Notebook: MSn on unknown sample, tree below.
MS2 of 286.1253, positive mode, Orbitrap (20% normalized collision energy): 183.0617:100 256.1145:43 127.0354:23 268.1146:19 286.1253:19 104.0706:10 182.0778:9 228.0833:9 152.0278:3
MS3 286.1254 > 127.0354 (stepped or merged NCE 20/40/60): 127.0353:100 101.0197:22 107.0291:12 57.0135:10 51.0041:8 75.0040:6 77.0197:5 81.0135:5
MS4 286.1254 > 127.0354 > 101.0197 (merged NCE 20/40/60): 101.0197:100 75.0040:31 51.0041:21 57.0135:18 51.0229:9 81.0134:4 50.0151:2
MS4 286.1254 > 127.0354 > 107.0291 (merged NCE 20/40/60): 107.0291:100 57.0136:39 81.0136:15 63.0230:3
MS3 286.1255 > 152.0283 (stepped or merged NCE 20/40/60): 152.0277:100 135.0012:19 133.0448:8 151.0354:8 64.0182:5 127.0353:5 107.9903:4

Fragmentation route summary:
C14H18F2NO3+ -(C7H13NO3)-> C7H5F2+ -(C2H2)-> C5H3F2+
C14H18F2NO3+ -(C7H13NO3)-> C7H5F2+ -(FH)-> C7H4F+
Adduct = [M+H]+
Formula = C14H17F2NO3
Smiles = O=C(CNC1CCOC1c1ccc(F)c(F)c1)OCC
